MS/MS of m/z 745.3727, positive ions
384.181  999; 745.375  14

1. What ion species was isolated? [2M+Na]+
2. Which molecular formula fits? C18H24FN5O2
3. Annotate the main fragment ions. 384.181 C18H24FN5NaO2+
4. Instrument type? Bruker timsTOF Pro 2
5. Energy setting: 20 eV
6. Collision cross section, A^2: 265.8
